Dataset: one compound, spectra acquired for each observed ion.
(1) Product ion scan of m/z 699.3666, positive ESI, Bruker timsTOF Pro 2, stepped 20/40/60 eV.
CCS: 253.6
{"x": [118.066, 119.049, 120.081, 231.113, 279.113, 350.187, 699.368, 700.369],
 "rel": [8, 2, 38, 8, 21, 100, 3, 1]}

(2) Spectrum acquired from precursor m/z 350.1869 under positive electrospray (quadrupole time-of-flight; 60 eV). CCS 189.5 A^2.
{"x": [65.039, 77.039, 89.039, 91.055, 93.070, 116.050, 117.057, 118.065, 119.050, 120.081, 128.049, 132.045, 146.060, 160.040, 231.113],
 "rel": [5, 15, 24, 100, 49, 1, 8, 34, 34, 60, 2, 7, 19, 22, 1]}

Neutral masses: 349.1797 from 699.3666 as [2M+H]+; 349.1796 from 350.1869 as [M+H]+.
Question: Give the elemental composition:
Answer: C21H23N3O2
Question: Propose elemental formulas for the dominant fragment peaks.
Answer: from the [M+H]+ precursor, 120.081 C8H10N+; 119.050 C8H7O+; 118.065 C8H8N+; 93.070 C7H9+; 91.055 C7H7+
Question: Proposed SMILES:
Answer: c12ccccc1CN(C(=O)NCc1cccc(C(=O)N3CCCC3)c1)C2
